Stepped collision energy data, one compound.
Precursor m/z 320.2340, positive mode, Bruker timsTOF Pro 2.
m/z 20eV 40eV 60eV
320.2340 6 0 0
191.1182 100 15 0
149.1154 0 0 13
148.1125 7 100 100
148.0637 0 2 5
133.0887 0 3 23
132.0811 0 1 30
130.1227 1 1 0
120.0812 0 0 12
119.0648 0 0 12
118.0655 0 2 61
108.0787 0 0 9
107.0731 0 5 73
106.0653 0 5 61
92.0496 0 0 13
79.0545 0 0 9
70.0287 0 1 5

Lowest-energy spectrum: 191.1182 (C11H15N2O+) on top. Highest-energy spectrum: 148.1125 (C10H14N+) on top.
{"adduct": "[M+H]+", "formula": "C18H29N3O2", "name": "2-ethyl-2-methyl-N-[2-methyl-1-(3-methylpyridin-2-yl)propyl]morpholine-4-carboxamide", "smiles": "CCC1(C)CN(C(=O)NC(c2ncccc2C)C(C)C)CCO1"}
